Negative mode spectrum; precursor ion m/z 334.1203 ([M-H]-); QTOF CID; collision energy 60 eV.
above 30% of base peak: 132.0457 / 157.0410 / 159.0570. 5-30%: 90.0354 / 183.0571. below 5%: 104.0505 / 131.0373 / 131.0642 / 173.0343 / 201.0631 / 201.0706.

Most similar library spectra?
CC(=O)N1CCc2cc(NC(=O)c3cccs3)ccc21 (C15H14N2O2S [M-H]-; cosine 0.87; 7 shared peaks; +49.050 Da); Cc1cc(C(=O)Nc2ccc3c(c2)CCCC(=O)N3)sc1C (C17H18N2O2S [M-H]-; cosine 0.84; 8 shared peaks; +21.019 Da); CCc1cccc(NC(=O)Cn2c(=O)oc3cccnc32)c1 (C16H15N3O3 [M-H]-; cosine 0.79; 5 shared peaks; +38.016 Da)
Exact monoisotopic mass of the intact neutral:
335.1270
Possible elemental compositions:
C19H17N3O3 (+1.7 ppm), C8H20ClF2N7O3 (-2.5 ppm), C9H15F2N9O3 (+2.9 ppm), C15H21F3NO2P (+4.1 ppm), C14H18ClN7O (+4.3 ppm); 58 CHNOPSFCl formulas within 10 ppm
Write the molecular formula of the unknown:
C19H17N3O3
Q: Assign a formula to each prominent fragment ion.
159.0570 C9H7N2O-, 157.0410 C9H5N2O-, 132.0457 C8H6NO-
Which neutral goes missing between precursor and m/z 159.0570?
C10H9NO2
Substructures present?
amide; lactam; benzene ring; pyridine; furan
In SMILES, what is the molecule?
Cc1ccc2oc(C(=O)Nc3ccc4c(c3)CCCC(=O)N4)cc2n1
